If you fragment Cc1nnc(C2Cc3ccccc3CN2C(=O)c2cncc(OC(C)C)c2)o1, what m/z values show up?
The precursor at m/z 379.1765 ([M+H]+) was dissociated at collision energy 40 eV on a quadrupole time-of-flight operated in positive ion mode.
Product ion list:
[94.029 <31%> | 122.025 <100%> | 130.066 <3%> | 132.081 <4%> | 136.076 <4%> | 164.072 <52%> | 253.097 <3%>]
Collision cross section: 195.9
